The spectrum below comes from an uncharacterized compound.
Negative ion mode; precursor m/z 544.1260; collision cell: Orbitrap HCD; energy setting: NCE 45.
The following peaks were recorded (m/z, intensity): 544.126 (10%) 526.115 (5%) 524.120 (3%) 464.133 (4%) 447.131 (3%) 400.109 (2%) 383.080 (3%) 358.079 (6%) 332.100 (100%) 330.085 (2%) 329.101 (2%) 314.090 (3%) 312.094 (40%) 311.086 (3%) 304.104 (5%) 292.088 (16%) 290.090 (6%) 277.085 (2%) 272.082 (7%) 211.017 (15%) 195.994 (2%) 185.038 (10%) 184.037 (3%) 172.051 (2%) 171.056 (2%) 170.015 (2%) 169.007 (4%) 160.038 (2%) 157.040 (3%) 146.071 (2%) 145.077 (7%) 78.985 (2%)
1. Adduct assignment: [M-H]-
2. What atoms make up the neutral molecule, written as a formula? C25H22F3N5O4S
3. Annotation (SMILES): c1cc(-n2c(C)c(-c3ccnn3C)cc(C(=O)NCc3ccc(S(C)(=O)=O)cn3)c2=O)cc(C(F)(F)F)c1
